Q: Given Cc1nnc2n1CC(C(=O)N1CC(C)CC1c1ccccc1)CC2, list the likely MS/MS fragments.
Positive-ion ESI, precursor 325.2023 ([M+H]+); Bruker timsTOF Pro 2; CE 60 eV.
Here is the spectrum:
strong (>30%): 91.054 [C7H7+] 105.070 [C8H9+] 117.070 [C9H9+] 136.087 [C7H10N3+] 145.102 [C11H13+]
medium (5-30%): 115.055 [C9H7+] 129.070 [C10H9+] 130.077 [C10H10+]
CCS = 178.7
